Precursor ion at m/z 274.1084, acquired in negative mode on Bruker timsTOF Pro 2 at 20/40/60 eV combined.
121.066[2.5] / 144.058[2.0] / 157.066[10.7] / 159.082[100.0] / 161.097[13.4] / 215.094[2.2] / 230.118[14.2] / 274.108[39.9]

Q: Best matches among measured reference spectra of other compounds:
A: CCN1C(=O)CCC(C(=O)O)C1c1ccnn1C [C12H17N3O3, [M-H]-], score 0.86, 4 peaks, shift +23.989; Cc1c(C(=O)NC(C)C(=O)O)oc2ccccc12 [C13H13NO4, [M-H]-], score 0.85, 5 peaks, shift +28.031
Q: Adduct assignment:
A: [M-H]-
Q: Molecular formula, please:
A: C15H17NO4
Q: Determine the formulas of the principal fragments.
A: 230.118 C14H16NO2-, 161.097 C11H13O-, 159.082 C11H11O-, 157.066 C11H9O-
Q: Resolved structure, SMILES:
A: Cc1ccc(C)c2c(C)c(C(=O)NC(C)C(=O)O)oc12
Q: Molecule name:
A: (2S)-2-[(3,4,7-trimethyl-1-benzofuran-2-yl)formamido]propanoic acid
